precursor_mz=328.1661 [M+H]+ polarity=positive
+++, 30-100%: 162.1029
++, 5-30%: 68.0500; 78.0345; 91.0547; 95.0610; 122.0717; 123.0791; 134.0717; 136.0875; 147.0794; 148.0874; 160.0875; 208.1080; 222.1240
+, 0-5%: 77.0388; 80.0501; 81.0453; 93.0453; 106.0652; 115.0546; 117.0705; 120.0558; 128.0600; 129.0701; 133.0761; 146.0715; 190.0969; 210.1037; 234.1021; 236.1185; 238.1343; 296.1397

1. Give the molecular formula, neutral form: C18H21N3O3
2. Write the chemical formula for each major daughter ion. 222.1240 C11H16N3O2+, 208.1080 C10H14N3O2+, 162.1029 C9H12N3+, 160.0875 C9H10N3+, 148.0874 C8H10N3+, 134.0717 C7H8N3+, 122.0717 C6H8N3+, 91.0547 C7H7+
3. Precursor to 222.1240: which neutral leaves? C7H6O
4. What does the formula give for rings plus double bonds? 10
5. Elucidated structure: COC(=O)C1CCn2c(nnc2C2CCOC2c2ccccc2)C1
6. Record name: methyl 3-[(2S,3R)-2-phenyloxolan-3-yl]-5H,6H,7H,8H-[1,2,4]triazolo[4,3-a]pyridine-7-carboxylate
7. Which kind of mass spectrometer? Bruker timsTOF Pro 2
8. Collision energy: 60 eV
9. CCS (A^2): 173.6
